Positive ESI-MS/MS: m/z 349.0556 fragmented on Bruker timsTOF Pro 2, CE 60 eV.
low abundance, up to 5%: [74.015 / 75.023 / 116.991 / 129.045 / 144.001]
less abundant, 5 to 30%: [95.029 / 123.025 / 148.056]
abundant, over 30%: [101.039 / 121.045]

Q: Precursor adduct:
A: [M+H]+
Q: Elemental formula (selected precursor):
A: C17H12ClF2N2O2+
Q: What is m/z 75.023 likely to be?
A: C6H3+
Q: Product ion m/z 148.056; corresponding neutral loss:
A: C8H5ClFNO2
Q: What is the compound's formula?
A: C17H11ClF2N2O2
Q: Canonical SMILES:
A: O=C(Cc1coc(-c2ccc(F)cc2)n1)Nc1cc(F)ccc1Cl
